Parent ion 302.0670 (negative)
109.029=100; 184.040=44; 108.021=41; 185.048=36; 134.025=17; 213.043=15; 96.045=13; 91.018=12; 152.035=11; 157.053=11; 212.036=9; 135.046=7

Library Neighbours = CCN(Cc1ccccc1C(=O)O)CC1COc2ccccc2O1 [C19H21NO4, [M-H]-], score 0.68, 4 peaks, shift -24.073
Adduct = [M-H]-
Neutral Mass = 303.0743
Candidate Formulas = C15H13NO6 (0.0 ppm), C11H17F4NS2 (+1.4 ppm), C16H17NOS2 (-2.9 ppm), C10H17Cl2F2N3O (+8.6 ppm); 48 CHNOPSFCl formulas within 10 ppm
Formula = C15H13NO6
Groups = carboxylic acid, amide, benzene ring, furan
Smiles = O=C(O)c1ccc(CNC(=O)c2cccc3c2OCCO3)o1
Instrument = Bruker timsTOF Pro 2
Collision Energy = 60 eV
Ccs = 190.5
